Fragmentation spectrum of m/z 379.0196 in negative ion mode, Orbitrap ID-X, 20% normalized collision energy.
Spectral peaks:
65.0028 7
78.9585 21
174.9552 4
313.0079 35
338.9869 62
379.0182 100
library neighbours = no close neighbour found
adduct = [M-H]-
neutral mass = 380.0273
formula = C18H13BrN4O
fragments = 313.0079 C14H10BrN4-, 65.0028 C4HO-
smiles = CC#CC(=O)Nc1ccc2ncnc(Nc3cccc(Br)c3)c2c1
